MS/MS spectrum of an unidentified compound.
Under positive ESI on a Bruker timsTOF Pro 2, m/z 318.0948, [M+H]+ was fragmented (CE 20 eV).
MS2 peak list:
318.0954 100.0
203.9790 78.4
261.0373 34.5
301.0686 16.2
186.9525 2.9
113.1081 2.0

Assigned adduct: [M+H]+. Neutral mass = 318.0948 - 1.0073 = 317.0875 Da.
Candidates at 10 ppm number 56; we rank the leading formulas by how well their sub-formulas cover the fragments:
C12H17ClFN5S -0.6 ppm, 100%
C12H19N3O3S2 +2.3 ppm, 100%
C14H18Cl2FN3 +4.2 ppm, 100%
C7H20ClN7OS2 +5.0 ppm, 100%
C9H17F2N3O5S +5.8 ppm, 100%
Candidates C12H19N3O3S2 and C14H18Cl2FN3 explain the spectrum equally; C12H19N3O3S2 is correct (+2.3 ppm, RDBE 5).
Consistent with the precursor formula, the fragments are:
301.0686 C12H17N2O3S2+, loss of ammonia (H3N)
261.0373 C9H13N2O3S2+, loss of C3H7N
203.9790 C6H6NO3S2+, loss of C6H14N2
Candidate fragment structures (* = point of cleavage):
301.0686 *S(=O)(=O)c1cc(C(=O)N2CC(C)NC(C)C2)sc1C
203.9790 *C(=O)c1cc(S(N)(=O)=O)c(C)s1
Conclusion: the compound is Cc1sc(C(=O)N2CC(C)NC(C)C2)cc1S(N)(=O)=O, formula C12H19N3O3S2.
